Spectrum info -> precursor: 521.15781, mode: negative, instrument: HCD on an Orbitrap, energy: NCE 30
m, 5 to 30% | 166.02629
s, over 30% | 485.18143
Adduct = [M+Cl]-
Formula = C26H30O9
Fragments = 485.18143 C26H29O9-
Rdbe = 12
Class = Steroids and steroid derivatives
Groups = lactone, ketone, alcohol, furan, epoxide
Name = Rutaevin
Smiles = CC1(C)OC2CC(=O)OCC23C1C(=O)C(O)C1(C)C3CCC2(C)C(c3ccoc3)OC(=O)C3OC321
